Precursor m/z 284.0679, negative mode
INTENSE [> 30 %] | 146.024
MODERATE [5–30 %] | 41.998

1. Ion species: [M-H]-
2. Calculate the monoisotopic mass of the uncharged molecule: 285.0750
3. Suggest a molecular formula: C14H11N3O4
4. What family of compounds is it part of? Carboxylic acids and derivatives / Amino acids, peptides, and analogues
5. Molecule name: phathalic-anhydride L-histidine
6. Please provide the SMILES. O=C(O)C(Cc1cnc[nH]1)N1C(=O)c2ccccc2C1=O
7. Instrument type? Orbitrap ID-X
8. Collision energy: 60% (normalized)
